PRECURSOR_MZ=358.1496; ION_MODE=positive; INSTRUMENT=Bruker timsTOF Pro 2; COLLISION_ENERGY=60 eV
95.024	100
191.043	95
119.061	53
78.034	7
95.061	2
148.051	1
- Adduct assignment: [M+H]+
- Monoisotopic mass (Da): 357.1413
- Molecular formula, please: C15H18F3N5O2
- What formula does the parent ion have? C15H19F3N5O2+
- Annotate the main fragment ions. 191.043 C7H6F3N2O+; 119.061 C7H7N2+; 95.024 C4H3N2O+
- Double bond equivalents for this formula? 8
- Functional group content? amide; methoxy; pyrrolidine; imidazole; pyrazole; trifluoromethyl
- Proposed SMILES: c1c(C(=O)N2CC(OC)CC2c2ncc[nH]2)cnn1CCC(F)(F)F
